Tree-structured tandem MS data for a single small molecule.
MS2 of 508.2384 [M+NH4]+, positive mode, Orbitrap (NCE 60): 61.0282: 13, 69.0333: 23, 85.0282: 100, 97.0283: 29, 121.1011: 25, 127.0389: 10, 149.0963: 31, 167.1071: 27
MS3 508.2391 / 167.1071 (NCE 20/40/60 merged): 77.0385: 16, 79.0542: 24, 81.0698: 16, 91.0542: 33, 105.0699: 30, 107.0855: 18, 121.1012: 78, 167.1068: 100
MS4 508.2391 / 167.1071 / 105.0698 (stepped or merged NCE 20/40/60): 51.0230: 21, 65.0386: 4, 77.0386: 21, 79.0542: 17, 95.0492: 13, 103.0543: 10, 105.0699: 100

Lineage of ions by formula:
C22H38NO12+, minus C12H23NO10 gives C10H15O2+, minus C2H6O2 gives C8H9+
Formula	C22H34O12
Np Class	Terpenoids / Monoterpenoids
Smiles	OC1C(O)C(COC2OC(CO)C(O)C(O)C2O)OC(OC(=O)C2=C(C)C=CCC2(C)C)C1O
Name	jasminoside R
Reported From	Gardenia jasminoides
